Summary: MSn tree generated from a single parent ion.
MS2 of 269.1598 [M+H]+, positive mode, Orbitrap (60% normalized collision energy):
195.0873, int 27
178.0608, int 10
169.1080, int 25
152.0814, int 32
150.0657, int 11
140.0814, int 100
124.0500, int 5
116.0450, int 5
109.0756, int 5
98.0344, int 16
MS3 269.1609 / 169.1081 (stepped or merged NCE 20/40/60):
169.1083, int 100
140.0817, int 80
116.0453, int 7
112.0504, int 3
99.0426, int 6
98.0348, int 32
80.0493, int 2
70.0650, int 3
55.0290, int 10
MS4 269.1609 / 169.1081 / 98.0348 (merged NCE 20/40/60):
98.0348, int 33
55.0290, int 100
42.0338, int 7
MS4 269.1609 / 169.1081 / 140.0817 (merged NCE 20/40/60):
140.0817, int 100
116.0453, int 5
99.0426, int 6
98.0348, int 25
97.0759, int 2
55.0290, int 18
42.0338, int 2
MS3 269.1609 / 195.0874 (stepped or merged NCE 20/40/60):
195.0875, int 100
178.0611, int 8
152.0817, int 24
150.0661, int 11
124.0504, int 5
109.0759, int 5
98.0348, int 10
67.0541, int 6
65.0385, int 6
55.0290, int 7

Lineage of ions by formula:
C12H21N4O3+, minus C5H8O2 gives C7H13N4O+, minus C4H9N gives C3H4N3O+
C12H21N4O3+, minus C5H8O2 gives C7H13N4O+, minus CH3N gives C6H10N3O+
C12H21N4O3+, minus C4H10O gives C8H11N4O2+
{"formula": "C12H20N4O3", "smiles": "CC(C)(C)OC(=O)N1CCCC(c2n[nH]c(=O)[nH]2)C1"}
